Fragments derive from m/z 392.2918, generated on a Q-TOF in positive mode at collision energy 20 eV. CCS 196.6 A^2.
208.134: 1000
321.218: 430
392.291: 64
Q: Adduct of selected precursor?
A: [M+H]+
Q: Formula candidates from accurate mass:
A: C22H37N3O3 (+2.6 ppm), C16H38N7O2P (+5.3 ppm), C19H41N3O3S (-6.0 ppm), C20H36F3N3O (+8.9 ppm); 18 CHNOPSFCl formulas within 10 ppm
Q: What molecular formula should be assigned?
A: C22H37N3O3
Q: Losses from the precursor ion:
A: C4H9N (pyrrolidine) to 321.218
Q: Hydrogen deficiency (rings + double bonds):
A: 6
Q: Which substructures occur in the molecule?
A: amide; tertiary amine; piperazine; pyrrolidine
Q: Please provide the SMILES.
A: O=C(C1CCCCC1C(=O)N1CCN(CC2CCOCC2)CC1)N1CCCC1
